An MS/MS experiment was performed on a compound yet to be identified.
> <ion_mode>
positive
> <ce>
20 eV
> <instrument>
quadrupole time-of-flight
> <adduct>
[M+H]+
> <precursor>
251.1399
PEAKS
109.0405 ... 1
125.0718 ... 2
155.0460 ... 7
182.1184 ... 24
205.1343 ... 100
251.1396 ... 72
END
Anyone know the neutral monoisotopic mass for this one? 250.1317
Which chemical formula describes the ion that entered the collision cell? C13H19N2O3+
Neutral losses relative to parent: CH2O2 (formic acid (or H2O + CO)) to 205.1343
Which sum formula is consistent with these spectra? C13H18N2O3
Structure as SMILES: O=C(O)C1CC2CCCCC2N1Cc1ccon1
Putative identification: 1-[(1,2-oxazol-3-yl)methyl]-octahydro-1H-indole-2-carboxylic acid
